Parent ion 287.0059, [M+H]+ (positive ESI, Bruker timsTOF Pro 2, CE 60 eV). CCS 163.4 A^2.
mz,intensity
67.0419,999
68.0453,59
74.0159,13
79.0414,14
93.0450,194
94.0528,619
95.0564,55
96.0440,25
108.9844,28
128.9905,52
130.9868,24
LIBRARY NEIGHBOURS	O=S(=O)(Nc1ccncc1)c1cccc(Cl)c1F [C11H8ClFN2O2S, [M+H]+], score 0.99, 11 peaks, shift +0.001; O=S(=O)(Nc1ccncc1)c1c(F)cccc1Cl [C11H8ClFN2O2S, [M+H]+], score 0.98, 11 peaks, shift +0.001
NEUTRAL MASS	285.9979
FORMULA	C11H8ClFN2O2S
FRAGMENTS	128.9905 C6H3ClF+, 94.0528 C5H6N2+, 93.0450 C5H5N2+
RDBE	8
SMILES	c1(S(=O)(=O)Nc2ccncc2)cc(F)cc(Cl)c1
